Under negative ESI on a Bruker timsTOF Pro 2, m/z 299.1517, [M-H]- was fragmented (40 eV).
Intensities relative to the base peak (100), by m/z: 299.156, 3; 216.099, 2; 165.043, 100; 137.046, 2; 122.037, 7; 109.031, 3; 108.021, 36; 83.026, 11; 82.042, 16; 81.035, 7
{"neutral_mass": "300.1586", "precursor_ion": "C16H19N4O2-", "fragments": "165.043 C6H5N4O2-; 122.037 C5H4N3O-; 108.021 C4H2N3O-; 83.026 C3H3N2O-; 82.042 C3H4N3-", "formula": "C16H20N4O2", "smiles": "Cc1ccc(C(C)(C)C(=O)NCC(=O)Nc2cn[nH]c2)cc1"}
